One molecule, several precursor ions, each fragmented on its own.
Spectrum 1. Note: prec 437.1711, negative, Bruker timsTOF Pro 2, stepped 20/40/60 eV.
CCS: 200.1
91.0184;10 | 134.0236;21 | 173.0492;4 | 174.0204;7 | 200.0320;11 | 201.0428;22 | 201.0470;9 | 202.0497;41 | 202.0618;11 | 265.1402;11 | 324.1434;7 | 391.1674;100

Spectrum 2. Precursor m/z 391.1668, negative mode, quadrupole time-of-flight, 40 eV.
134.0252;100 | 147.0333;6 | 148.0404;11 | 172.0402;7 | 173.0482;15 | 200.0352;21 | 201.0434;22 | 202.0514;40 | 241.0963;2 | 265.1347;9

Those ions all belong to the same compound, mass 392.1729 from 437.1711 as [M+HCOO]-; 392.1741 from 391.1668 as [M-H]-.
1. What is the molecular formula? C23H24N2O4
2. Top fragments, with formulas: from the [M-H]- precursor, 202.0514 C11H8NO3-; 200.0352 C11H6NO3-; 173.0482 C10H7NO2-; 148.0404 C8H6NO2-; 134.0252 C7H4NO2-
3. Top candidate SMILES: CCC(NC(=O)COc1cccc(NC(=O)c2ccco2)c1)c1ccc(C)cc1
